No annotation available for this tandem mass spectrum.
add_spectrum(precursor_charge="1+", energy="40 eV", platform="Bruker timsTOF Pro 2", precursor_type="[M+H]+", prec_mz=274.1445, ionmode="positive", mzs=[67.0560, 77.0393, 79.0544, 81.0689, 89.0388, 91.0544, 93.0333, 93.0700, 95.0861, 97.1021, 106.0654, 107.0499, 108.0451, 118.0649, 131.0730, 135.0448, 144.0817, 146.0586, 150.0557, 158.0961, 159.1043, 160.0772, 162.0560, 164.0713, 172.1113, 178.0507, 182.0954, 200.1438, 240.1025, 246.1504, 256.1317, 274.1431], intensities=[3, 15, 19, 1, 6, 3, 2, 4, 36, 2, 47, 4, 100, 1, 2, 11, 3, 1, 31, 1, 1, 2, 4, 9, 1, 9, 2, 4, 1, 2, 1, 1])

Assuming [M+H]+, subtracting the adduct gives 274.1445 - 1.0073 = 273.1372 Da for the neutral.
Against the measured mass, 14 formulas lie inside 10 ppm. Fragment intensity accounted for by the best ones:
C16H19NO3 +2.7 ppm, 94%
C11H20ClN5O +5.8 ppm, 81%
C10H20N5O2P +6.5 ppm, 88%
C9H16FN7O2 +8.3 ppm, 90%
C16H19NO3 accounts for m/z 246.1504 as C15H20NO2+, something the runner-up C9H16FN7O2 cannot do.
We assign C16H19NO3, which fits the MS/MS peaks best (+2.7 ppm; RDBE = 8).
Formulas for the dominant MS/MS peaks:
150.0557 C8H8NO2+, loss of C8H12O
108.0451 C6H6NO+, loss of C10H14O2
106.0654 C7H8N+, loss of C9H12O3
95.0861 C7H11+, loss of C9H9NO3
79.0544 C6H7+, loss of C10H13NO3
Suggested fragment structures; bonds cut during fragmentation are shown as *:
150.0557 *Nc1ccc(CC(=O)O)cc1
106.0654 *Cc1ccc(N*)cc1
95.0861 *C1CCC=CCC1
Result: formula C16H19NO3, SMILES O=C(O)Cc1ccc(NC(=O)C2CCC=CCC2)cc1
